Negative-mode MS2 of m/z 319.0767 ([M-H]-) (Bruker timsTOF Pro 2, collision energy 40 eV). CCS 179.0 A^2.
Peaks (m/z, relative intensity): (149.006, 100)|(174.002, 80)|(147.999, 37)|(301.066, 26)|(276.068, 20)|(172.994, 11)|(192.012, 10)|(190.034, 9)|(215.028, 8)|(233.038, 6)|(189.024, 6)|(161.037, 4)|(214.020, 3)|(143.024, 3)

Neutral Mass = 320.0831
Precursor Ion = C15H15N2O4S-
Fragments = 301.066 C15H13N2O3S-, 276.068 C14H14NO3S-, 174.002 C9H4NOS-
Neutral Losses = H2O (water) to 301.066; CHNO (isocyanic acid) to 276.068
Formula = C15H16N2O4S
Rdbe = 9
Groups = ester; amide; phenol; methoxy; benzene ring; thiazole
Smiles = COC(=O)CCCc1nc(-c2ccc(O)c(C(N)=O)c2)cs1
